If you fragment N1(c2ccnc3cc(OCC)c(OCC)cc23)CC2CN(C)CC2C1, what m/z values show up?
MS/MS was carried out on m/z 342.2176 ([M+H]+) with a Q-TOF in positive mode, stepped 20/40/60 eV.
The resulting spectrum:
# m/e|Rel. Int.
162.0561|0.17
174.0564|0.10
189.0679|0.04
190.0863|0.12
218.1187|0.12
298.1563|0.08
314.1876|0.08
342.2199|1.00
